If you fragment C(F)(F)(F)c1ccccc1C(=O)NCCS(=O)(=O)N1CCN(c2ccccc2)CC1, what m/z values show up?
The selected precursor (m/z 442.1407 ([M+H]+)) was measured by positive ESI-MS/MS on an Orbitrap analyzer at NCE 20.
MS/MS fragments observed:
- 163.123 / 100
- 280.025 / 62
- 442.141 / 33
- 216.063 / 11
- 233.038 / 10
- 210.103 / 9
- 162.115 / 9
- 173.021 / 5
